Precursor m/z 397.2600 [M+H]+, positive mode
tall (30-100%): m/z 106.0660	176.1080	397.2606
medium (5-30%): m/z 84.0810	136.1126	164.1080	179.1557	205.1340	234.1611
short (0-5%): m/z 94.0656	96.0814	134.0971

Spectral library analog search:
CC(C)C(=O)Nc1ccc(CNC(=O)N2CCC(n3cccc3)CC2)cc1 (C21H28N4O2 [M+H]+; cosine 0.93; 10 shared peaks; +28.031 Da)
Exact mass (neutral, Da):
396.2525
Formulas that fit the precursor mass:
C23H32N4O2 (+0.5 ppm), C22H37ClN2O2 (-4.1 ppm), C13H36N10S2 (-9.7 ppm); 43 CHNOPSFCl formulas within 10 ppm
What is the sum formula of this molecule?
C23H32N4O2
Any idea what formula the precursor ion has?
C23H33N4O2+
Main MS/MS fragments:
176.1080 C11H14NO+; 164.1080 C10H14NO+; 106.0660 C7H8N+
Suggested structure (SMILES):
Cc1ccc(C)n1C1CCN(C(=O)NCc2ccc(NC(=O)C(C)C)cc2)CC1
Which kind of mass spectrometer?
Bruker timsTOF Pro 2
Which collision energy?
20/40/60 eV combined
Collision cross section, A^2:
192.7
